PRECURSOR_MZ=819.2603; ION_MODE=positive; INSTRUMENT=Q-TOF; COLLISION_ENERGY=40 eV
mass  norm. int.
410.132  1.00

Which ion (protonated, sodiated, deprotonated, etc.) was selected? [2M+H]+. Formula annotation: C19H18F3N3O4. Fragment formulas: 410.132 C19H19F3N3O4+. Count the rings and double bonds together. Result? 11.
